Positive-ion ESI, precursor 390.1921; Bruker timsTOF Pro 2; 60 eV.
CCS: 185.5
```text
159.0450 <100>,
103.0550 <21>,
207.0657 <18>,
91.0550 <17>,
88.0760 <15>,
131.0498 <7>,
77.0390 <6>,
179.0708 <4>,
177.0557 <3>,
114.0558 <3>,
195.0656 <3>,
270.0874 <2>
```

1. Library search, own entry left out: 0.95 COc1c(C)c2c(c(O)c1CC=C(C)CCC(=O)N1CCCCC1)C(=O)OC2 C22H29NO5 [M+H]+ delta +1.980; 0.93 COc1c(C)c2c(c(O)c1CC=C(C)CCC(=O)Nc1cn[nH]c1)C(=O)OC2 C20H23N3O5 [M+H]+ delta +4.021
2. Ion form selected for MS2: [M+H]+
3. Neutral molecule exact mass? 389.1838
4. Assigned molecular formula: C21H27NO6
5. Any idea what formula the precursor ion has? C21H28NO6+
6. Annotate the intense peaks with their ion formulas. 207.0657 C11H11O4+; 179.0708 C10H11O3+; 159.0450 C10H7O2+; 131.0498 C9H7O+; 103.0550 C8H7+; 91.0550 C7H7+; 88.0760 C4H10NO+; 77.0390 C6H5+
7. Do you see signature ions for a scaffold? 91.0550 = benzyl/tropylium; 77.0390 = phenyl
8. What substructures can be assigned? lactone, amide, phenol, methoxy, benzene ring, morpholine
9. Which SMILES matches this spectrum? COc1c(C)c2c(c(O)c1CC=C(C)CCC(=O)N1CCOCC1)C(=O)OC2
